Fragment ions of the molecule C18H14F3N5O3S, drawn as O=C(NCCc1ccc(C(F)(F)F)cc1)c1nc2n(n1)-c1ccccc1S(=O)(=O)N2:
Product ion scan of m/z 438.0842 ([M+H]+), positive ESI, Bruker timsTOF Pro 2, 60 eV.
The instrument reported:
# ++ (5-30%)
117.0456, 120.0561, 143.0476, 145.0402, 147.0665, 165.9967, 175.0613, 249.0077 [C9H5N4O3S+]
# +++ (>30%)
90.0341, 105.0451, 132.0561, 133.0463, 153.0518, 157.0516, 185.0462 [C9H5N4O+]
